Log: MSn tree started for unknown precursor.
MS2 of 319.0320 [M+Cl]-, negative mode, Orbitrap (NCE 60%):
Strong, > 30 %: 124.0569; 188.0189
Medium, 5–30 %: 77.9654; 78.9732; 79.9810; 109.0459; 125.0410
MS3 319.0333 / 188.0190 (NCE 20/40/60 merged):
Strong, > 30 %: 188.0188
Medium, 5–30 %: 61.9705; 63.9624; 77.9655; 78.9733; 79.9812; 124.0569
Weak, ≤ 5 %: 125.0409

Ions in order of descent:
C12H13ClFN2O3S-, minus C5H6ClNO gives C7H7FNO2S-
What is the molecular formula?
C12H13FN2O3S
Structural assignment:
Cc1c(F)cccc1S(=O)(=O)NCCc1cnoc1
